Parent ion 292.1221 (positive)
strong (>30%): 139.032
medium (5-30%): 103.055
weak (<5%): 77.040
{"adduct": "[M+H]+", "formula": "C15H18ClN3O", "fragments": "139.032 C8H8Cl+; 103.055 C8H7+; 77.040 C6H5+", "diagnostic_ions": "77.040 = phenyl", "smiles": "Cc1nc(C2(NCc3ccc(C)c(Cl)c3)CCC2)no1", "instrument": "Bruker timsTOF Pro 2", "collision_energy": "40 eV", "ccs": "170.7"}
